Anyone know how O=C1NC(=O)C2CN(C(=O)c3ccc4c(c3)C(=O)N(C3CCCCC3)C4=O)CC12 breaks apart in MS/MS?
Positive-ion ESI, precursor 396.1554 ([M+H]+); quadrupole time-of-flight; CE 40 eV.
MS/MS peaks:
over 30%: [174.020 [C9H4NO3+]; 314.078 [C15H12N3O5+]]
5 to 30%: [124.040 [C6H6NO2+]; 296.067 [C15H10N3O4+]]
up to 5%: [103.018 [C7H3O+]; 146.025 [C8H4NO2+]; 214.051 [C12H8NO3+]; 256.098 [C15H14NO3+]]
Collision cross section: 205.6
